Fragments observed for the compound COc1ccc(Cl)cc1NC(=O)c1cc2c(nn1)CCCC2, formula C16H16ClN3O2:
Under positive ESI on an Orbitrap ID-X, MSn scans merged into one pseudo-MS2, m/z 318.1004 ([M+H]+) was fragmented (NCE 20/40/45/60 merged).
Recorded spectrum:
Product m/z & I % & assignment \\
51.0229 & 20.3 &  \\
77.0384 & 17.4 & C6H5+ \\
79.0539 & 23.1 & C6H7+ \\
103.0540 & 22.5 &  \\
105.0696 & 59.2 &  \\
179.0813 & 19.5 &  \\
275.0820 & 16.8 &  \\
318.1002 & 100.0 & C16H17ClN3O2+ \\
